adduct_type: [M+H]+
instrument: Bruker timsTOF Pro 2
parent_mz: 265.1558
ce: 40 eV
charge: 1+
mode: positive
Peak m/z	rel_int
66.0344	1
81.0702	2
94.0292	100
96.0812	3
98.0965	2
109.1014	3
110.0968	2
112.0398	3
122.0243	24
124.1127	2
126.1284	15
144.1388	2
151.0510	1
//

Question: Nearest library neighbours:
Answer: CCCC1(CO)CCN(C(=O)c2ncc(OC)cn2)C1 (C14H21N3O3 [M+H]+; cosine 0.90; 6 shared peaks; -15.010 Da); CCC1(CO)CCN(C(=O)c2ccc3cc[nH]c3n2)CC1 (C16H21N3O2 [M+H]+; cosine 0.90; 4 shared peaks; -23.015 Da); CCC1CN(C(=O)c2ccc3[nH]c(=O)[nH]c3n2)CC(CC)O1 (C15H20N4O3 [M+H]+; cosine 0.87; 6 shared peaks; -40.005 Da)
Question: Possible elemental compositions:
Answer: C14H20N2O3 (+4.3 ppm), C12H22F2N2S (+5.1 ppm), C12H17FN6 (-5.1 ppm), C9H21ClN6O (+7.5 ppm), C11H24N2O3S (-8.5 ppm); 12 CHNOPSFCl formulas within 10 ppm
Question: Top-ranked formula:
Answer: C14H20N2O3
Question: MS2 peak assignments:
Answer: 126.1284 C8H16N+, 122.0243 C6H4NO2+, 94.0292 C5H4NO+
Question: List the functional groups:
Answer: amide; alcohol; pyridine; piperidine
Question: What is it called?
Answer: 6-[3-ethyl-3-(hydroxymethyl)piperidine-1-carbonyl]-1,2-dihydropyridin-2-one
Question: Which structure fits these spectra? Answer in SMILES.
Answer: CCC1(CO)CCCN(C(=O)c2cccc(=O)[nH]2)C1
